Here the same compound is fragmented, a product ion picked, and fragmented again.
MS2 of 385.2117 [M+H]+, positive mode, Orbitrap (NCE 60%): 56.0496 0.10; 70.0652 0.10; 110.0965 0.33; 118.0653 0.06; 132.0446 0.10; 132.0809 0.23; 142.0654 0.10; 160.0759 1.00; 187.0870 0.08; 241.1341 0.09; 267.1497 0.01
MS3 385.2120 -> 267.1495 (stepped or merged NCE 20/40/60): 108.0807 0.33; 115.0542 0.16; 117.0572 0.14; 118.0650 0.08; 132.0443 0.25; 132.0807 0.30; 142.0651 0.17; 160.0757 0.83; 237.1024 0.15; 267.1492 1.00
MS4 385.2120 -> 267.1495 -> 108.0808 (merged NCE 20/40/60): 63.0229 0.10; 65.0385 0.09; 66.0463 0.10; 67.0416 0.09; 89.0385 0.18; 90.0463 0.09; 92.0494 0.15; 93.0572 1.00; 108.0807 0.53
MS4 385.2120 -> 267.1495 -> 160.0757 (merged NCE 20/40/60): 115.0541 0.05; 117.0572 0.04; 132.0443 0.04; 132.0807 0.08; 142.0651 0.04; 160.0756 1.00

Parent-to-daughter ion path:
C22H29N2O4+ -(C5H10O3)-> C17H19N2O+ -(C10H9NO)-> C7H10N+
C22H29N2O4+ -(C5H10O3)-> C17H19N2O+ -(C7H9N)-> C10H10NO+
{"formula": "C22H28N2O4", "class": "Organoheterocyclic compounds / Indolizidines", "smiles": "O(C)C=C(C(=O)OC)C1CC2N(CCC23C(=O)Nc2ccccc23)CC1CC"}
